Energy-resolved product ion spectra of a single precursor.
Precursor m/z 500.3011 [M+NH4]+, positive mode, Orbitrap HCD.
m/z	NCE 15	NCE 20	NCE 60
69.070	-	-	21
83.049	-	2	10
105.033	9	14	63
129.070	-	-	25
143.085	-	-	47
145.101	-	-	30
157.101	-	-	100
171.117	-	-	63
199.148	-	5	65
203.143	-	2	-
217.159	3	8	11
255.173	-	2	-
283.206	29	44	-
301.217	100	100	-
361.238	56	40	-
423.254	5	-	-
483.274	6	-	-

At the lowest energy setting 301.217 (C20H29O2+) is the base peak; at the highest, 157.101 (C12H13+) is.
FORMULA	C29H38O6
SMILES	CC(=O)OC1C(OC(=O)c2ccccc2)C2C(C)(C)CC(=O)CC2(C)C23CCC(C)(C2)C(O)CC13
